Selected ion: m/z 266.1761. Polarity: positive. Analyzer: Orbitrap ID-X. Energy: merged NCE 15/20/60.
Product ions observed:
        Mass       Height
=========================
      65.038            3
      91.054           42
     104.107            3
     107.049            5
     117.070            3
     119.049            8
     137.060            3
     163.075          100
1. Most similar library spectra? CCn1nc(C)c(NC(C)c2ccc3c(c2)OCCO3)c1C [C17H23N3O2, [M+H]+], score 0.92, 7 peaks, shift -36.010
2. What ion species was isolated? [M+H]+
3. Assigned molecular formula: C15H23NO3
4. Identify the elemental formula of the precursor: C15H24NO3+
5. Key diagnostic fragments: 91.054 = benzyl/tropylium
6. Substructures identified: alcohol, secondary amine, benzene ring
7. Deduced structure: CC(NCC(O)C(C)C)c1ccc2c(c1)OCCO2
